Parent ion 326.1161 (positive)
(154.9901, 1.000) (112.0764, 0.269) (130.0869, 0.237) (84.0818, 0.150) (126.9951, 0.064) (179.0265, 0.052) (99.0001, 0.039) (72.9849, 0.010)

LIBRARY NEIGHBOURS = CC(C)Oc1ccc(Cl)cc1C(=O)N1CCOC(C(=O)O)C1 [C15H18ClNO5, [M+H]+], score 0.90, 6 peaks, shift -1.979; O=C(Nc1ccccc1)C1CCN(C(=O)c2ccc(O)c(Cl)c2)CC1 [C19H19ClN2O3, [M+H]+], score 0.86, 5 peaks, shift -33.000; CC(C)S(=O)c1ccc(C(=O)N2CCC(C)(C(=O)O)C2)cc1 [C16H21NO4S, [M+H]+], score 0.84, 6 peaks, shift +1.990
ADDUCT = [M+H]+
FORMULA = C16H20ClNO4
DIAGNOSTIC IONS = 84.0818 = tetrahydropyridinium (piperidine type)
SMILES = CC(C)Oc1ccc(Cl)cc1C(=O)N1CCCC(C(=O)O)C1
INSTRUMENT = Bruker timsTOF Pro 2
COLLISION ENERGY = 40 eV
CCS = 172.1
